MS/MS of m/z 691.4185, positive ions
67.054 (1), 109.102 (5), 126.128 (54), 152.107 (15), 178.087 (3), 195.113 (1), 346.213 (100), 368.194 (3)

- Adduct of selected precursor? [2M+H]+
- MolecularFormula: C19H27N3O3
- Structure, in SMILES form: COCC(=O)Nc1cccc(CNC(=O)N2CCCC3CCCC32)c1
- Which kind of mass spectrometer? Bruker timsTOF Pro 2
- CE: stepped 20/40/60 eV
- Collision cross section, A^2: 261.5
